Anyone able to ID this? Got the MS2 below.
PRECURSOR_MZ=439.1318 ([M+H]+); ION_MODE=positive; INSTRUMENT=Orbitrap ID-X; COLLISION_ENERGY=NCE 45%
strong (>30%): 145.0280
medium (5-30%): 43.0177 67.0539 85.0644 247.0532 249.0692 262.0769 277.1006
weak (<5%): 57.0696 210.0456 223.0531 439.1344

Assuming [M+H]+, what neutral mass results? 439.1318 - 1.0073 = 438.1245 Da.
Accurate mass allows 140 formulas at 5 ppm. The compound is C23H22N2O5S (-1.0 ppm, 14 rings plus double bonds).
Observed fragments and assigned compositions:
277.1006 C14H17N2O2S+, loss of C9H6O3
249.0692 C12H13N2O2S+, loss of C11H10O3
247.0532 C12H11N2O2S+, loss of C11H12O3
85.0644 C5H9O+, loss of C18H14N2O4S
67.0539 C5H7+, loss of C18H16N2O5S
Result: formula C23H22N2O5S, SMILES COc1ccc(OC)c2sc(N(CC3CCCO3)C(=O)c3cc4ccccc4o3)nc12
